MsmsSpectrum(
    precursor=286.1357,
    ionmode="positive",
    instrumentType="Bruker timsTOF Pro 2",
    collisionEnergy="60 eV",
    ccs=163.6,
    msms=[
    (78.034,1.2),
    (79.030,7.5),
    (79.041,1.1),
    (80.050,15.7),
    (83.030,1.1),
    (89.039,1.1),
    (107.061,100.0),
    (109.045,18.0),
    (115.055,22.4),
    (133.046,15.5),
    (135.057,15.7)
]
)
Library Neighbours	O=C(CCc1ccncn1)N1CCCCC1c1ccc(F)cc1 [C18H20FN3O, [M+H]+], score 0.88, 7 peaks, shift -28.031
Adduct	[M+H]+
Neutral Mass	285.1277
Candidate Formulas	C18H20ClN (0.0 ppm), C16H16FN3O (+2.4 ppm), C12H22ClF2NO2 (-8.0 ppm); 21 CHNOPSFCl formulas within 10 ppm
Formula	C16H16FN3O
Fragments	135.057 C7H7N2O+, 109.045 C7H6F+, 107.061 C6H7N2+
Rdbe	10
Smiles	O=C(CCc1ccncn1)N1CCC1c1ccccc1F
Name	1-[2-(2-fluorophenyl)azetidin-1-yl]-3-(pyrimidin-4-yl)propan-1-one
